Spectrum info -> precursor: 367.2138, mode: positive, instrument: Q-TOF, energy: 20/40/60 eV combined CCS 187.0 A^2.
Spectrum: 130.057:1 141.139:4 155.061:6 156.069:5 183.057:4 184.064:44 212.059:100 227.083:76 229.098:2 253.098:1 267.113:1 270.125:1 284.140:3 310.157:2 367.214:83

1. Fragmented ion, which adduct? [M+H]+
2. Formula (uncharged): C21H26N4O2
3. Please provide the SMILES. c1ccnc(Nc2ccccc2OC)c1C(=O)N1CCCN(C2CC2)CC1
